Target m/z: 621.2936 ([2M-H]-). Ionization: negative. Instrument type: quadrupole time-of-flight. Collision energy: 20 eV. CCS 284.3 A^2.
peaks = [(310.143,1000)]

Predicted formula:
C15H17N7O
